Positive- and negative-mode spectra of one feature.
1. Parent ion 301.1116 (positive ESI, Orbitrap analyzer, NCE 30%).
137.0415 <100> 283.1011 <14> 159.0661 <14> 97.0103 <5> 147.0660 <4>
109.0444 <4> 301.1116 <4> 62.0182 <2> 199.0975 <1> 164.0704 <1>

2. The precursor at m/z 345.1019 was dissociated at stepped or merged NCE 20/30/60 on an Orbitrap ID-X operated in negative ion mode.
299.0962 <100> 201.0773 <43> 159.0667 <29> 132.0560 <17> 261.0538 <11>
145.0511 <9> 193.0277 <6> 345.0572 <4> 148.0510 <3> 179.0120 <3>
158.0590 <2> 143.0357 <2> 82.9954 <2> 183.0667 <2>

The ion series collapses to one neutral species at 300.1043 from 301.1116 as [M+H]+; 300.1037 from 345.1019 as [M+HCOO]-.
1. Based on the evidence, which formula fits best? C15H16N4OS
2. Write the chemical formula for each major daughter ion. from the [M+HCOO]- precursor, 299.0962 C15H15N4OS-; 201.0773 C10H9N4O-; 159.0667 C8H7N4-; 145.0511 C7H5N4-; 132.0560 C7H6N3-
3. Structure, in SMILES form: CC(O)(CNc1ncnc2cnccc12)Cc1ccsc1
